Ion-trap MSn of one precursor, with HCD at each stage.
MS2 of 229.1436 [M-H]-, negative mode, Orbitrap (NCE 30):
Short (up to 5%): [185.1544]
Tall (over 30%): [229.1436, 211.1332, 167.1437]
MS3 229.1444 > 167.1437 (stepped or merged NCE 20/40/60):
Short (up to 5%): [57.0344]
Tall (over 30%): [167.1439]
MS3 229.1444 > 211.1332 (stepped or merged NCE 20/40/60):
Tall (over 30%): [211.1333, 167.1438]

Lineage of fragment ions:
C12H21O4- -(CH2O3)-> C11H19O-
C12H21O4- -(H2O)-> C12H19O3-
1. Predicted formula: C12H22O4
2. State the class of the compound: Fatty Acyls / Fatty acids and conjugates
3. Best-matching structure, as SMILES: O=C(O)CCCCCCCCCCC(=O)O
4. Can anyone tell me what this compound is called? Dodecanedioic acid
5. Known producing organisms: Phaseolus vulgaris, Homo sapiens
